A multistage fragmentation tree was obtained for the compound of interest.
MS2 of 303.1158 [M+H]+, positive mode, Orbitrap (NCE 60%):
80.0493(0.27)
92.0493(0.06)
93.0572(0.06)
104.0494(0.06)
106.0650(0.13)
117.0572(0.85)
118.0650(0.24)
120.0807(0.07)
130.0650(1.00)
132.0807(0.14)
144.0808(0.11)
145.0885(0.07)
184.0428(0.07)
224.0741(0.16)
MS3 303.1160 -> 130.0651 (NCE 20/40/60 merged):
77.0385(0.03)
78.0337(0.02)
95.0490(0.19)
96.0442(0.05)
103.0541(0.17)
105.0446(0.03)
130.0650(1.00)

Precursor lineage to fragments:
C16H19N2O2S+ -(C7H11NO2S)-> C9H8N+
Q: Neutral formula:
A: C16H18N2O2S
Q: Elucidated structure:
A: CS(=O)(=O)c1ccccc1N1CCCC1c1cccnc1
